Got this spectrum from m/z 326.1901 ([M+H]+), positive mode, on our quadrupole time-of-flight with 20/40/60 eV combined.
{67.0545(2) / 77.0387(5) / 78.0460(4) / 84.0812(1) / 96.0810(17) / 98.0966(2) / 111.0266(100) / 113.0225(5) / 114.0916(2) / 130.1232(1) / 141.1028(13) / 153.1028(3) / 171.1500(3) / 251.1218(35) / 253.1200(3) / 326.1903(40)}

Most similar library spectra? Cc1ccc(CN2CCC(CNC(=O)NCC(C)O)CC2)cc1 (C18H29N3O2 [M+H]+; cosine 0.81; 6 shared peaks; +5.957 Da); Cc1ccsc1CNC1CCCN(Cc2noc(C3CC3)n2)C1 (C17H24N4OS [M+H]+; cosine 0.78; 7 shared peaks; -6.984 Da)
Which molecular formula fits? C16H27N3O2S
SMILES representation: Cc1ccc(CNC(=O)CN2CCC(N(C)CCO)C2C)s1
